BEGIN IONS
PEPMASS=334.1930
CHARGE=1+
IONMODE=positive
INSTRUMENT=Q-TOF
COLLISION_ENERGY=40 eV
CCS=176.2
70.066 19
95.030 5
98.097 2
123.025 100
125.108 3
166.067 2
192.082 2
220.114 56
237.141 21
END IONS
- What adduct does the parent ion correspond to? [M+H]+
- Exact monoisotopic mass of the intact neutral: 333.1853
- Determine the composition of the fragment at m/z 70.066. C4H8N+
- Which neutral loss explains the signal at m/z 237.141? C5H7NO
- Anything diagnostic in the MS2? 70.066 = pyrrolinium (proline/pyrrolidine immonium)
- So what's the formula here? C18H24FN3O2
- Note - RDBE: 8
- Which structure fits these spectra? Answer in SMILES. O=C(NCC1CCCN(C(=O)c2ccc(F)cc2)C1)C1CCCN1
- What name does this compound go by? N-{[1-(4-fluorobenzoyl)piperidin-3-yl]methyl}pyrrolidine-2-carboxamide
